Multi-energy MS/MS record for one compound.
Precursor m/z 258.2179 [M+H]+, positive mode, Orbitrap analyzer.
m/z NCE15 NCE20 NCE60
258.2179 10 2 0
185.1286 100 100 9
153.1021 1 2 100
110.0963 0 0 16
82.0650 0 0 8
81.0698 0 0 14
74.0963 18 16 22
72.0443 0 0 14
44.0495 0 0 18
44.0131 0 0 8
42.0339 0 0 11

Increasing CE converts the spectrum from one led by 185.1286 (C9H17N2O2+) to one led by 153.1021 (C8H13N2O+).
{"fragments": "185.1286 C9H17N2O2+, 153.1021 C8H13N2O+, 110.0963 C7H12N+, 81.0698 C6H9+, 74.0963 C4H12N+, 72.0443 C3H6NO+, 44.0495 C2H6N+, 42.0339 C2H4N+", "formula": "C13H27N3O2", "smiles": "C1CNCCC1(CNC(=O)N(CC)CC)COC"}
